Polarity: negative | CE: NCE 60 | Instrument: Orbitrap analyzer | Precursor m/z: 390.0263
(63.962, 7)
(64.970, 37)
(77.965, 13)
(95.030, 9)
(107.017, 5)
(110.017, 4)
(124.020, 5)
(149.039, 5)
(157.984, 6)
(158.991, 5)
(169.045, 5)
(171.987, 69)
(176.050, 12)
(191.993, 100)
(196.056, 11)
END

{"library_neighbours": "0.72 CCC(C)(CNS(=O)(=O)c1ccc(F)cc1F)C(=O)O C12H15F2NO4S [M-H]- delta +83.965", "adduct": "[M+HCOO]-", "formula": "C14H10F3NO4S", "fragments": "157.984 C6H3FO2S-, 95.030 C6H4F-, 77.965 NO2S-, 64.970 HO2S-, 63.962 O2S-", "smiles": "O=C(O)c1ccc(F)c(CNS(=O)(=O)c2ccc(F)cc2F)c1"}
